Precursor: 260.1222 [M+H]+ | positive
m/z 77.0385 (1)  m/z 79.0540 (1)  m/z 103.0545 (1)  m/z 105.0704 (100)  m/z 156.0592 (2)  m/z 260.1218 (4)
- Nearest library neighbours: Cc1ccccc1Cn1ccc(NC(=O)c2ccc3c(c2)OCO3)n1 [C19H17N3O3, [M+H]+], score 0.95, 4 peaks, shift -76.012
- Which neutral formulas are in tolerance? C14H17N3S (+2.3 ppm), C6H13F4N7 (-7.5 ppm), C6H16ClF2N7 (+9.8 ppm); 15 CHNOPSFCl formulas within 10 ppm
- So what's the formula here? C14H17N3S
- Double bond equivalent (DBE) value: 8
- Write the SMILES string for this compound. c1ccc(CSc2nnc(C)n2CC=C)c(C)c1
- Instrument: Bruker timsTOF Pro 2
- CE: 20 eV
- Collision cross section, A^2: 155.2
